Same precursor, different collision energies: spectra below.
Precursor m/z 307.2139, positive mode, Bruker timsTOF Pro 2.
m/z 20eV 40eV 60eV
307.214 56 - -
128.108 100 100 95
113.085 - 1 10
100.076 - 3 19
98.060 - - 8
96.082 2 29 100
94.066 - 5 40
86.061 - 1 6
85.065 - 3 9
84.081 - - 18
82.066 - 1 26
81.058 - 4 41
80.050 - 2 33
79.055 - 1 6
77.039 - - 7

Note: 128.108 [C7H14NO+] is the top peak at low CE, replaced by 96.082 [C6H10N+] once the energy is high.
1. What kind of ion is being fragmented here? [M+H]+
2. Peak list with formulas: 128.108 C7H14NO+, 100.076 C5H10NO+, 96.082 C6H10N+, 94.066 C6H8N+, 84.081 C5H10N+, 82.066 C5H8N+, 81.058 C5H7N+, 80.050 C5H6N+
3. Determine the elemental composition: C16H26N4O2
4. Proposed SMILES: COC1CC(CN(C)CC(=O)NCc2cccnc2)N(C)C1
